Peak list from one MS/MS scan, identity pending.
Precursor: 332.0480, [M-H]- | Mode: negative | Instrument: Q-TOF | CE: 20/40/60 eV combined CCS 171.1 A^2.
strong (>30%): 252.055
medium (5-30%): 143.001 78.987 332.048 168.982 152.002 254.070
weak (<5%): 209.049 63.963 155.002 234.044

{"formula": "C12H16ClN3O4S", "smiles": "CS(=O)(=O)N1CCCCC1C(=O)Nc1ncc(Cl)cc1O"}
